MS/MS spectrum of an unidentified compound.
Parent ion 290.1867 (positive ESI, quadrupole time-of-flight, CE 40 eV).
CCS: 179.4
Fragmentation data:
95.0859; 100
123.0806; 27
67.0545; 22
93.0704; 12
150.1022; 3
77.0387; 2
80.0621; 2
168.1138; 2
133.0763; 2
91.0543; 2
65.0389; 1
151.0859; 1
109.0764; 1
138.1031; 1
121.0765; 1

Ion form [M+H]+; neutral M computed as 290.1867 - 1.0073 = 289.1794.
Taking C16H23N3O2 from the 9 candidates at 10 ppm (+1.4 ppm error, RDBE 7).
Explained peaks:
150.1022 C8H12N3+, loss of C8H12O2
123.0806 C8H11O+, loss of C8H13N3O
95.0859 C7H11+, loss of C9H13N3O2
93.0704 C7H9+, loss of C9H15N3O2
67.0545 C5H7+, loss of C11H17N3O2
Likely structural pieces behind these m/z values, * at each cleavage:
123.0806 *C(=O)C1=CCCCCC1
95.0859 *C1=CCCCCC1
93.0704 *C1=CCCCCC1
It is N-[(2R,3S)-2-(1-methyl-1H-pyrazol-4-yl)oxolan-3-yl]cyclohept-1-ene-1-carboxamide, C16H23N3O2; SMILES string Cn1cc(C2OCCC2NC(=O)C2=CCCCCC2)cn1.
